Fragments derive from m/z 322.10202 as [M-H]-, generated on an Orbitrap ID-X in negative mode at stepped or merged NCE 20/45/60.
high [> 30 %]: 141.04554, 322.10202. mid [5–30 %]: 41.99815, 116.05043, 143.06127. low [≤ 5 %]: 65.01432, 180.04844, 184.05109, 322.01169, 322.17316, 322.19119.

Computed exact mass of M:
323.1092
Peak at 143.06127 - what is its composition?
C9H7N2-
The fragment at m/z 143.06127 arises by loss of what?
C9H9NOS
Molecular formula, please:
C18H17N3OS
Ring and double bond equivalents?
12
Output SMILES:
O=C(NN=Cc1c[nH]c2ccccc12)c1csc2c1CCCC2
